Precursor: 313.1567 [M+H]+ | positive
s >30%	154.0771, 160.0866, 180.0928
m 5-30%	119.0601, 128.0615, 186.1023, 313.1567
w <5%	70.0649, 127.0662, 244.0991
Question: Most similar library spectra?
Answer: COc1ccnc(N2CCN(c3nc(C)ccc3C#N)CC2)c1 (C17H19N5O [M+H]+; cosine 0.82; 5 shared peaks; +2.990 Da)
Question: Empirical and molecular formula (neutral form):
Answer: C16H17FN6
Question: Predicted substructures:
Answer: benzene ring; piperazine; imidazole; pyrimidine; aryl fluoride
Question: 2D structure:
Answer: Cc1ncnc(N2CCN(c3nc4ccccc4[nH]3)CC2)c1F
Question: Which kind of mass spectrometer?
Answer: Orbitrap ID-X
Question: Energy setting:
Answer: NCE 45%
